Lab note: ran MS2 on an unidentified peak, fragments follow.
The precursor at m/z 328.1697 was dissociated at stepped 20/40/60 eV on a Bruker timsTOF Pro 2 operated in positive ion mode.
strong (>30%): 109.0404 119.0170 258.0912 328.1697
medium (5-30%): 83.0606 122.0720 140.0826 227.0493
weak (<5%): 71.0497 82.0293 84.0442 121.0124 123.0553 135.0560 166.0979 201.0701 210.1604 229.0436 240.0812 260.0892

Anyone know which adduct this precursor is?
[M+H]+
Which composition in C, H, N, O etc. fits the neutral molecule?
C15H25N3O3S
What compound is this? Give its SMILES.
CCC(CC)N(C)C(=O)c1cnn(C2CCS(=O)(=O)C2)c1C
